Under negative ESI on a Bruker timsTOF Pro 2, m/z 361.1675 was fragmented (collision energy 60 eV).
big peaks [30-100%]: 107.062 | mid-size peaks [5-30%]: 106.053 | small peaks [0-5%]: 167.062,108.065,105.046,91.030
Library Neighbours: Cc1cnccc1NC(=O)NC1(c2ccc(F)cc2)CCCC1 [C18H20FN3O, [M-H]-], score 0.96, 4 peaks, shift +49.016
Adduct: [M-H]-
Neutral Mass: 362.1743
Candidate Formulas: C21H22N4O2 (+1.4 ppm), C10H24F2N6O6 (+6.2 ppm), C18H26N4O2S (-7.9 ppm), C15H26F4O5 (+8.7 ppm); 69 CHNOPSFCl formulas within 10 ppm
Formula: C21H22N4O2
Fragments: 107.062 C6H7N2-, 106.053 C6H6N2-, 105.046 C6H5N2-
Smiles: Cc1cc(NC(=O)C2CCOC2c2cnn(Cc3ccccc3)c2)ccn1
Name: (2S,3S)-2-(1-benzyl-1H-pyrazol-4-yl)-N-(2-methylpyridin-4-yl)oxolane-3-carboxamide
